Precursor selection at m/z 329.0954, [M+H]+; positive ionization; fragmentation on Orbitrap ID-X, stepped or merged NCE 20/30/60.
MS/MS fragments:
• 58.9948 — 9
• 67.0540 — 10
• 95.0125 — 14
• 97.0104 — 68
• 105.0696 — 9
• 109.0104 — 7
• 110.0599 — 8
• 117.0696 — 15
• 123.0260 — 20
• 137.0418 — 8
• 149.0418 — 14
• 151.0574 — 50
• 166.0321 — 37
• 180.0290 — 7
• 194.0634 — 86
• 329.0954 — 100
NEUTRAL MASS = 328.0882
FORMULA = C17H16N2O3S
SMILES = O=C(c1cc(-c2ccco2)on1)N1CCC(c2cccs2)CC1
